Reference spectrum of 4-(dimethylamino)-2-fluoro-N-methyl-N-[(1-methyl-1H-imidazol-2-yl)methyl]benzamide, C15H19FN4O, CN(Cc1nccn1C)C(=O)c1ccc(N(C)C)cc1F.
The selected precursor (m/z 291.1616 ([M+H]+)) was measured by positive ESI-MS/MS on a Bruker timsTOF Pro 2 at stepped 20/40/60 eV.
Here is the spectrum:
HIGH, above 30% of base peak at m/z 166.0669 [C9H9FNO+].
MID, 5-30% at m/z 95.0603 [C5H7N2+] 97.0449 [C6H6F+] 109.0450 [C7H6F+] 123.0481 [C7H6FN+] 138.0718 [C8H9FN+] 291.1617 [C15H20FN4O+].
LOW, below 5% at m/z 77.0386 [C6H5+] 91.0542 110.0524 122.0405 [C7H5FN+] 234.1403.
